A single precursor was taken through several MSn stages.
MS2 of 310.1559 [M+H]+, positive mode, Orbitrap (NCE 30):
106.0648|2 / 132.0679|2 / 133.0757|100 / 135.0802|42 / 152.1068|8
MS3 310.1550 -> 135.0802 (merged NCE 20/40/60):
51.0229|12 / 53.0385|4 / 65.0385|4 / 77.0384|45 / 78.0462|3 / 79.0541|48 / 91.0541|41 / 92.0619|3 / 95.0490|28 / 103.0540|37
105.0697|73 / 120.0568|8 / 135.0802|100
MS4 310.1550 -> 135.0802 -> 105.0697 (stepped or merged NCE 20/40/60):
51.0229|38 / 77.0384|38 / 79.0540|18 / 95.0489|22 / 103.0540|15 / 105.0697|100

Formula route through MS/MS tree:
C18H20N3O2+ -(C9H9N3O)-> C9H11O+ -(CH2O)-> C8H9+
Question: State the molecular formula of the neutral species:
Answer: C18H19N3O2
Question: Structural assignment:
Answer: COc1cccc(CCNC(=O)Nc2c[nH]c3ccccc23)c1
